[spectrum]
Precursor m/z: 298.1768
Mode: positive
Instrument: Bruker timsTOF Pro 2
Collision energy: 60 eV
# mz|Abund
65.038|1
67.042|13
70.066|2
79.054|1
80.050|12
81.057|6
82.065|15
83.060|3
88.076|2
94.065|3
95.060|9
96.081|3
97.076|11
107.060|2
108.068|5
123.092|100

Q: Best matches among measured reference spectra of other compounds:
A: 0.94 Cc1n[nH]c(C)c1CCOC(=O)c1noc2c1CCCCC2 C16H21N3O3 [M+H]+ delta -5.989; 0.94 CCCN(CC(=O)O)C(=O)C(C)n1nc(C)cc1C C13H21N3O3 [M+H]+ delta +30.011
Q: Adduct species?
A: [M+H]+
Q: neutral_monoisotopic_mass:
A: 297.1689
Q: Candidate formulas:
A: C11H24FN3O5 (-1.6 ppm), C14H23N3O4 (+2.2 ppm), C12H25F2N3OS (+3.0 ppm), C12H20FN7O (-6.1 ppm), C9H21F2N7O2 (-9.9 ppm); 19 CHNOPSFCl formulas within 10 ppm
Q: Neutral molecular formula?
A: C14H23N3O4
Q: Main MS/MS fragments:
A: 123.092 C7H11N2+; 108.068 C6H8N2+; 97.076 C5H9N2+; 95.060 C5H7N2+; 82.065 C5H8N+; 81.057 C5H7N+; 80.050 C5H6N+; 67.042 C4H5N+
Q: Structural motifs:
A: ester, amide, methoxy, pyrazole
Q: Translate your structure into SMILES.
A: COCCN(CC(=O)OC)C(=O)C(C)n1nc(C)cc1C
